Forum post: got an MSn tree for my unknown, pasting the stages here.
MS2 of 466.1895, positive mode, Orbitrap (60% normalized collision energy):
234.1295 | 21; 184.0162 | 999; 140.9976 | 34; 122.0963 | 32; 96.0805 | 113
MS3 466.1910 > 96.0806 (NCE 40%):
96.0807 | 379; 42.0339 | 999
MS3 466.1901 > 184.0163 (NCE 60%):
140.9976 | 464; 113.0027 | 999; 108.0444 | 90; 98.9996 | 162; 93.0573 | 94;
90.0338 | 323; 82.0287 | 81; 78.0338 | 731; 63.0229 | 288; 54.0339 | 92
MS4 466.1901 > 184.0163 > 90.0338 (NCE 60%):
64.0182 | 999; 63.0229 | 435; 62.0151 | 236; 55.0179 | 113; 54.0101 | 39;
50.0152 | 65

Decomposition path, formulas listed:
C23H30ClFN3O4+ -(C17H20ClFN2O4)-> C6H10N+
C23H30ClFN3O4+ -(C15H23FN2O2)-> C8H7ClNO2+ -(C2H3ClO2)-> C6H4N+
Question: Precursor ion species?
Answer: [M+H]+
Question: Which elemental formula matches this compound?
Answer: C23H29ClFN3O4
Question: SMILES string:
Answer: COc1cc(N)c(Cl)cc1C(=O)NC1CCN(CCCOc2ccc(F)cc2)CC1OC
Question: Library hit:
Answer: cisapride
